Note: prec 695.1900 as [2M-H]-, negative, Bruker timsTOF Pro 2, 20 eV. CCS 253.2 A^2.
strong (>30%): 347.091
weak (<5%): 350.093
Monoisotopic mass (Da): 348.0989
Empirical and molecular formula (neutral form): C16H17ClN4O3
